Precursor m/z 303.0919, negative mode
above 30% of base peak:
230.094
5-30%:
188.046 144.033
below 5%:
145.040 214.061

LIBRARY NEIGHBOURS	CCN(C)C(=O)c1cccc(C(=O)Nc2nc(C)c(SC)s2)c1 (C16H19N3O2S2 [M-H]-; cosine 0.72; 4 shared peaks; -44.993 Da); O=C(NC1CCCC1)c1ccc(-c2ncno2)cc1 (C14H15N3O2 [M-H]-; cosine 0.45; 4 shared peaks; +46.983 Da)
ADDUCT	[M-H]-
FORMULA	C14H16N4O2S
GROUPS	amide; benzene ring
SMILES	Cc1nsc(NC(=O)c2ccc(C(=O)NC(C)C)cc2)n1
INSTRUMENT	Bruker timsTOF Pro 2
COLLISION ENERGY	40 eV
CCS	191.1
